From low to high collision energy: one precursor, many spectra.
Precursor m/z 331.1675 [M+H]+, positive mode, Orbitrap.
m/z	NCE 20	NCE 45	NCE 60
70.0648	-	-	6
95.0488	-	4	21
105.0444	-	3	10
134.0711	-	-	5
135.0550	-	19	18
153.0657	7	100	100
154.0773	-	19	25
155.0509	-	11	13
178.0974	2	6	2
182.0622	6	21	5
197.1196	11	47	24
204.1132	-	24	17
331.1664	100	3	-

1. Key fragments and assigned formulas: 204.1132 C11H14N3O+; 197.1196 C9H14FN4+; 154.0773 C7H9FN3+; 135.0550 C7H7N2O+; 105.0444 C6H5N2+
2. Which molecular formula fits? C16H19FN6O
3. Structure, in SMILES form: Cc1ncnc(N2CCN(C(=O)c3cc(C4CC4)[nH]n3)CC2)c1F
